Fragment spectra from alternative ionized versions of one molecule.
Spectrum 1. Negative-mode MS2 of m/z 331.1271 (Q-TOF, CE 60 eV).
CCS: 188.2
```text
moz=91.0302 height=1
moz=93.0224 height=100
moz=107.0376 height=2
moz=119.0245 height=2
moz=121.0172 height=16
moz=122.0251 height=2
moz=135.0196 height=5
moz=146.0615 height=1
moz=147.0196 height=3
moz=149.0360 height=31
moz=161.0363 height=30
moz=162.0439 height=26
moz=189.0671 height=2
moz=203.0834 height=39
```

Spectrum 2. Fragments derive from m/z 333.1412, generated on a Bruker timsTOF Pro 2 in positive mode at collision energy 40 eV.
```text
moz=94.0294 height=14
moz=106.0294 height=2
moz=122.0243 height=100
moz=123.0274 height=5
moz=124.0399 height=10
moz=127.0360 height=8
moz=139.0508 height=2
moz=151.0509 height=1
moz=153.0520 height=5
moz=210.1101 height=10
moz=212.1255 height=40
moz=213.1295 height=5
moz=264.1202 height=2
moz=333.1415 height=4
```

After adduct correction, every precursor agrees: 332.1344 from 331.1271 as [M-H]-, 332.1339 from 333.1412 as [M+H]+.
Question: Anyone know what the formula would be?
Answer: C18H18F2N2O2
Question: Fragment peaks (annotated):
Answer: from the [M-H]- precursor, 203.0834 C11H11N2O2-, 162.0439 C8H6N2O2-, 161.0363 C8H5N2O2-, 149.0360 C7H5N2O2-, 93.0224 C5H3NO-
Question: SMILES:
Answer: O=C(c1ccc(O)nc1)N1CCC(Cc2cccc(F)c2F)CC1
